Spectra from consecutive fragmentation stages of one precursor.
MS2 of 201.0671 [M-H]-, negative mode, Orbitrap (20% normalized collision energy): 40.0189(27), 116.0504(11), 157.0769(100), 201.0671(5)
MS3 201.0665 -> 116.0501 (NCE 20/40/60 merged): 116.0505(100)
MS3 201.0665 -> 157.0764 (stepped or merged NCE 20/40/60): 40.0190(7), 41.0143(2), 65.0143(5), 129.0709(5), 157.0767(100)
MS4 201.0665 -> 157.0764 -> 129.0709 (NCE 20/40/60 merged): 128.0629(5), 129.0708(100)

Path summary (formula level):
C11H9N2O2- -(CO2)-> C10H9N2- -(N2)-> C10H9-
formula: C11H10N2O2
smiles: Cc1ccccc1-c1cc(C(=O)O)[nH]n1
